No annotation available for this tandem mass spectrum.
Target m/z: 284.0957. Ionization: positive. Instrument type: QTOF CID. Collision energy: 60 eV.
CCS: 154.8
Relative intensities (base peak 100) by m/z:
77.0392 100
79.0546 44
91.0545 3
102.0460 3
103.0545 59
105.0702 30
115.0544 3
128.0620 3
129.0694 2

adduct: [M+H]+
neutral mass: 283.0878
precursor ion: C13H18NO4S+
fragments: 105.0702 C8H9+; 103.0545 C8H7+; 79.0546 C6H7+; 77.0392 C6H5+
diagnostic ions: 91.0545 = benzyl/tropylium, 77.0392 = phenyl
formula: C13H17NO4S
rdbe: 6
groups: carboxylic acid; sulfonamide; benzene ring
smiles: C=CCN(CC(=O)O)S(=O)(=O)c1ccccc1CC
